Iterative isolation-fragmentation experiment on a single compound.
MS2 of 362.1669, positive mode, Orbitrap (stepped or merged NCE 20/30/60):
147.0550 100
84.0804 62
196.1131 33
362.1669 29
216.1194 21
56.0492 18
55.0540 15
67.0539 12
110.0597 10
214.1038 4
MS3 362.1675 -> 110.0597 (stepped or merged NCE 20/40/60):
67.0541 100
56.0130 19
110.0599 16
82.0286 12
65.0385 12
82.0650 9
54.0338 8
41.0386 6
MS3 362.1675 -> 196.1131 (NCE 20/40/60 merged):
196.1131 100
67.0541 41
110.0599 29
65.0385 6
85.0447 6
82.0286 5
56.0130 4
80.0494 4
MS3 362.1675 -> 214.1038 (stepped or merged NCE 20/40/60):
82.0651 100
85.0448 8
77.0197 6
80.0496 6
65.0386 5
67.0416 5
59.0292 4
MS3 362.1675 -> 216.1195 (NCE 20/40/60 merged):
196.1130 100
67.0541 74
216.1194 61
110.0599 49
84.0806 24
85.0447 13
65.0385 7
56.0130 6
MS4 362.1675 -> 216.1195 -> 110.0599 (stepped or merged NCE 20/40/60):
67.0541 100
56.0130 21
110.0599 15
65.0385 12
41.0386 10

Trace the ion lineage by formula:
C19H22F2N3O2+ -(C13H14F2N2O)-> C6H8NO+
C19H22F2N3O2+ -(C8H7FN2O)-> C11H15FNO+
C19H22F2N3O2+ -(C8H8N2O)-> C11H14F2NO+
C19H22F2N3O2+ -(C8H6N2O)-> C11H16F2NO+ -(C5H8F2)-> C6H8NO+
Which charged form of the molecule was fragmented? [M+H]+. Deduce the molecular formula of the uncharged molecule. C19H21F2N3O2. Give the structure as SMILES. O=C(CC1CC(F)(F)C1)N1CCC(n2cnc3ccccc3c2=O)CC1.
